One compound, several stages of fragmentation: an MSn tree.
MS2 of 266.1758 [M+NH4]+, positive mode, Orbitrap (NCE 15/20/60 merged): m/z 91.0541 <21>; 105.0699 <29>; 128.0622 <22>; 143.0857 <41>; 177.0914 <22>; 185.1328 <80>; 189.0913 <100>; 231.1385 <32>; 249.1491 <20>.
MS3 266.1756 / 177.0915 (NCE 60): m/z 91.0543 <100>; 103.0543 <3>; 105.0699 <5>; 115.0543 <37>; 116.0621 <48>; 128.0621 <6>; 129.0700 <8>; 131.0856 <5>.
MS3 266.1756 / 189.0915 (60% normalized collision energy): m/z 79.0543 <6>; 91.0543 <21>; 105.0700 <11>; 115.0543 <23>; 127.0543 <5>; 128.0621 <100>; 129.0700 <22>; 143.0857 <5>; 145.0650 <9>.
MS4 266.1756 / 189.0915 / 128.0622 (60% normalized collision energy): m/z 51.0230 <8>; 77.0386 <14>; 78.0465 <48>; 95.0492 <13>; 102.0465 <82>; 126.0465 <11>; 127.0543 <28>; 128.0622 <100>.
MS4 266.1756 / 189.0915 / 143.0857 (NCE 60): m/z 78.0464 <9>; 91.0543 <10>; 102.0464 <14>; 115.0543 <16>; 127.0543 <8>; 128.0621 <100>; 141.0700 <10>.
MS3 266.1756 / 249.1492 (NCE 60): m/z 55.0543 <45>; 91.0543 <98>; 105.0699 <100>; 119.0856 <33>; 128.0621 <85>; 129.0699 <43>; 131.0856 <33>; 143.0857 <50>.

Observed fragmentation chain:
C15H24NO3+, minus C4H11NO gives C11H13O2+
C15H24NO3+, minus C3H11NO gives C12H13O2+, minus C2H5O2 gives C10H8+
C15H24NO3+, minus C3H11NO gives C12H13O2+, minus CH2O2 gives C11H11+
C15H24NO3+, minus H3N gives C15H21O3+
Formula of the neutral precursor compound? C15H20O3
Which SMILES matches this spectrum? C=C1C(=O)OC23C1CCC(C)C2CCC1(C)OC13
Common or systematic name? Arteannuin B
It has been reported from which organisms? Artemisia annua, Artemisia carvifolia, Artemisia apiacea
